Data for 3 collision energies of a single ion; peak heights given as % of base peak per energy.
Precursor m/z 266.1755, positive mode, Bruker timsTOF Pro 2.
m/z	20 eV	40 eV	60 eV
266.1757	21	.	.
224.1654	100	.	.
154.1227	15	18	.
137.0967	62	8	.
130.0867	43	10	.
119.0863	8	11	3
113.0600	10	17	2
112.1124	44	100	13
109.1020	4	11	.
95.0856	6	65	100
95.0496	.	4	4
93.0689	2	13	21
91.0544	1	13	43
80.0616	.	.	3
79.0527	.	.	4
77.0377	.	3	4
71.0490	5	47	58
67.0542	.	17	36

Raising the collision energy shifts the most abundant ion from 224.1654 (C13H22NO2+) to 95.0856 (C7H11+).
1. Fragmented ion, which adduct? [M+H-NH3]+
2. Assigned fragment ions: 224.1654 C13H22NO2+; 154.1227 C9H16NO+; 137.0967 C9H13O+; 130.0867 C6H12NO2+; 119.0863 C9H11+; 113.0600 C6H9O2+; 112.1124 C7H14N+; 109.1020 C8H13+
3. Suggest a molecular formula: C15H26N2O3
4. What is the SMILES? NC(=O)CC(NC(=O)CC1CCCO1)C1CCCCC1
5. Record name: 3-cyclohexyl-3-[2-(oxolan-2-yl)acetamido]propanamide
